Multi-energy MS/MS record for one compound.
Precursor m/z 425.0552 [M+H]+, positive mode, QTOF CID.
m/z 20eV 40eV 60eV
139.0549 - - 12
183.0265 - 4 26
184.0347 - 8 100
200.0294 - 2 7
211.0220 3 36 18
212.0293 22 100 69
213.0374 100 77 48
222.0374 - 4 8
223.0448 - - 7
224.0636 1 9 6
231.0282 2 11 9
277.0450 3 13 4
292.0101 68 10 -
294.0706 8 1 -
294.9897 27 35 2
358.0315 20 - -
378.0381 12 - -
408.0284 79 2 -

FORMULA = C17H14F2N4O3S2
SMILES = NS(=O)(=O)c1ccc(Sc2ccccc2C(=O)Nc2cnn(C(F)F)c2)cc1
NAME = N-[1-(difluoromethyl)-1H-pyrazol-4-yl]-2-[(4-sulfamoylphenyl)sulfanyl]benzamide
